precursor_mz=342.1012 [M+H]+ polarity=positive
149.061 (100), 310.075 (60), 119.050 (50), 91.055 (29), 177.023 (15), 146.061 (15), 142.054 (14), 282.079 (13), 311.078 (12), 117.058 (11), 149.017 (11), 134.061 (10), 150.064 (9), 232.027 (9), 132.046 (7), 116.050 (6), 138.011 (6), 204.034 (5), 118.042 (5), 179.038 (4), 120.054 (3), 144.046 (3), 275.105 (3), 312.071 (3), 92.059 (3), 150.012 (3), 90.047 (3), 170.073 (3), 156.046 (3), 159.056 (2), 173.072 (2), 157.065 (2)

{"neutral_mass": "341.0931", "candidate_formulas": "C18H16ClN3O2 (+2.4 ppm), C16H21ClNO3P (-2.4 ppm), C10H21Cl2N7S (-5.0 ppm), C23H16ClN (-9.4 ppm); 79 CHNOPSFCl formulas within 10 ppm", "formula": "C18H16ClN3O2", "neutral_losses": "CH4O (methanol) to 310.075", "smiles": "N(C(=O)c1ccccc1COC)c1ccn(-c2ccccc2Cl)n1", "instrument": "Bruker timsTOF Pro 2", "collision_energy": "40 eV", "ccs": "178.6"}
